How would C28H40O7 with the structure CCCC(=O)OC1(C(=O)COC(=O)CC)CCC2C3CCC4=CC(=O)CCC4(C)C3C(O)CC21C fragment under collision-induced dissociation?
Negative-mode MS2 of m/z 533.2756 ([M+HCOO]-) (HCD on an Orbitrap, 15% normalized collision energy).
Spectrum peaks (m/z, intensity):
strong (>30%): 44.9977 [CHO2-]
medium (5-30%): 87.0445 [C4H7O2-]
weak (<5%): 533.2751
